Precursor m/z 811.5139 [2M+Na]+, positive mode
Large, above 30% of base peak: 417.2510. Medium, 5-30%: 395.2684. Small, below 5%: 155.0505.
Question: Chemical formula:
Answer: C25H34N2O2
Question: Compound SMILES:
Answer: CCCCC(CC)CNC(=O)C1CCN(C(=O)c2cccc3ccccc23)CC1
Question: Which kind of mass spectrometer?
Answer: Bruker timsTOF Pro 2
Question: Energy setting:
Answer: 60 eV
Question: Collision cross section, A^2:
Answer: 285.5
